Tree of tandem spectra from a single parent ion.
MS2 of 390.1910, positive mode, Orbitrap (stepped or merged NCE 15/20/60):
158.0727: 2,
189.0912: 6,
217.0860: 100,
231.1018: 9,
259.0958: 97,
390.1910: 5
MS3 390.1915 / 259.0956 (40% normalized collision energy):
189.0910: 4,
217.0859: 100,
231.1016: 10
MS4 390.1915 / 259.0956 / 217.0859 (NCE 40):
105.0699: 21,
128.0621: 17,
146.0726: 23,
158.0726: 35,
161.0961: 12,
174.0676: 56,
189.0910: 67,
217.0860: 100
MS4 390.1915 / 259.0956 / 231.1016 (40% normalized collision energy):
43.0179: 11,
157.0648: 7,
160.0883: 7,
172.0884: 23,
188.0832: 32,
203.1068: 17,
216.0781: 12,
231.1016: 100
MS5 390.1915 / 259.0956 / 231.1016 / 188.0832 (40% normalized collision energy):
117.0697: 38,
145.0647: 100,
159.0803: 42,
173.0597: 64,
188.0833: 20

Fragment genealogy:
C21H28NO6+, minus C6H13NO2 gives C15H15O4+, minus C2H2O gives C13H13O3+
C21H28NO6+, minus C6H13NO2 gives C15H15O4+, minus CO gives C14H15O3+, minus C2H3O gives C12H12O2+
1. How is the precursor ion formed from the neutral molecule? [M+H]+
2. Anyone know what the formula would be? C21H27NO6
3. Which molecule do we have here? EiM07-28543
4. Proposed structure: COc1ccc2c(C)c(CCC(=O)NC(CC(C)C)C(=O)O)c(=O)oc2c1C
